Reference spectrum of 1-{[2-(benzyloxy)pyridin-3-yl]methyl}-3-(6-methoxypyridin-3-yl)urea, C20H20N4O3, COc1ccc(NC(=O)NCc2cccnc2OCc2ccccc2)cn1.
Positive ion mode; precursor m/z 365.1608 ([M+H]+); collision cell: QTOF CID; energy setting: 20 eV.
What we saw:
{"peak_list": [[198.090, 93, "C13H12NO+"], [215.119, 476, "C13H15N2O+"], [216.123, 283], [230.094, 90], [241.097, 999, "C14H13N2O2+"], [241.133, 100], [242.107, 90, "C14H14N2O2+"], [259.117, 112, "C13H15N4O2+"]]}
CCS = 267.2
